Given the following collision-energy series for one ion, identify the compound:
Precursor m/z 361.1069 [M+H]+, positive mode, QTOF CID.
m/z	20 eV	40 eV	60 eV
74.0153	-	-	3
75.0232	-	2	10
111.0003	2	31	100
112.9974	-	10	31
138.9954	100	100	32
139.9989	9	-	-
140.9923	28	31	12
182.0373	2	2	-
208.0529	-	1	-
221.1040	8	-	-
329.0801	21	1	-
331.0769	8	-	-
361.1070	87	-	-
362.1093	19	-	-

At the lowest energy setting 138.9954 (C7H4ClO+) is the base peak; at the highest, 111.0003 (C6H4Cl+) is.
Question: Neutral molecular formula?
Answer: C17H17ClN4O3
Question: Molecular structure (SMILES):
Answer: c1nc(N2CCN(C(=O)c3cccc(Cl)c3)CC2)ncc1C(=O)OC
